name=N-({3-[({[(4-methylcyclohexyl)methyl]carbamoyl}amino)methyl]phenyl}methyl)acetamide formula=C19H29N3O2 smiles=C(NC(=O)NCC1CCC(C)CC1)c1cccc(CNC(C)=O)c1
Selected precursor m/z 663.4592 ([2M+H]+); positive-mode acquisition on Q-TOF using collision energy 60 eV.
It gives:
69.0700(2) C5H9+;111.1172(6) C8H15+;120.0813(16) C8H10N+;126.1277(4) C8H16N+;
128.1442(13) C8H18N+;162.0922(100) C10H12NO+;179.1183(7) C10H15N2O+;273.1959(2) C17H25N2O+
